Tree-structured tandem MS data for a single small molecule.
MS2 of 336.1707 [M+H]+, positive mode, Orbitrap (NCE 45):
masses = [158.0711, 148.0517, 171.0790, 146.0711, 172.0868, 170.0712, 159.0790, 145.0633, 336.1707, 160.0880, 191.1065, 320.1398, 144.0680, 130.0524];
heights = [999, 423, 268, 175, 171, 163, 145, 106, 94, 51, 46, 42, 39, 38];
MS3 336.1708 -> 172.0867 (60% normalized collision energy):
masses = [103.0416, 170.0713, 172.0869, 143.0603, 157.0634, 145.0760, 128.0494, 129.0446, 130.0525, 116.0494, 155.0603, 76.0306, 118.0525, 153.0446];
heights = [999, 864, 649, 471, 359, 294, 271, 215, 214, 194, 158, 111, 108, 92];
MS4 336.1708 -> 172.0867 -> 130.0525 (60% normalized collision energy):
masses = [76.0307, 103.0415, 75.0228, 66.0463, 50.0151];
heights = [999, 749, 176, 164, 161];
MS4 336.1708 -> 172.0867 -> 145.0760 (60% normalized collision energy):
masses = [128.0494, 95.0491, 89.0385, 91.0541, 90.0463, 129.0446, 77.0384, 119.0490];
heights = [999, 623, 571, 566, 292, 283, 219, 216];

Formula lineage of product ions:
C20H22N3O2+ -(C10H12O2)-> C10H10N3+ -(C2H4N)-> C8H6N2+
C20H22N3O2+ -(C10H12O2)-> C10H10N3+ -(CHN)-> C9H9N2+
{"formula": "C20H21N3O2", "smiles": "COc1cccc(C2CCN(c3ncnc4ccccc34)C2)c1OC"}
